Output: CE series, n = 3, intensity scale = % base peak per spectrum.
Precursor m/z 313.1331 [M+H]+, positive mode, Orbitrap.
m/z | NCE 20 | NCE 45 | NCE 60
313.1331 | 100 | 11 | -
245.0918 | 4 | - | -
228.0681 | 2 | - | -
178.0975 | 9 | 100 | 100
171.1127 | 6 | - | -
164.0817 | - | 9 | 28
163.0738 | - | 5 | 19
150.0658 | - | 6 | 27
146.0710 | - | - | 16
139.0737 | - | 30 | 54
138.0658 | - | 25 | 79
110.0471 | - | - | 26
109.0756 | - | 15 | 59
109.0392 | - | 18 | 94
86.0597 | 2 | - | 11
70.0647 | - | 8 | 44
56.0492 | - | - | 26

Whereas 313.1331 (C13H21N4O3S+) is the most intense fragment under gentle conditions, 178.0975 (C9H12N3O+) prevails under harsh ones.
1. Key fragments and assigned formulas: 178.0975 C9H12N3O+, 164.0817 C8H10N3O+, 163.0738 C8H9N3O+, 150.0658 C7H8N3O+, 146.0710 C8H8N3+, 139.0737 C6H9N3O+, 138.0658 C6H8N3O+, 110.0471 C5H6N2O+
2. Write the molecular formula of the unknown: C13H20N4O3S
3. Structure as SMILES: C1(N(C)S(=O)(=O)C2CC2)CCN(c2nccc(OC)n2)C1
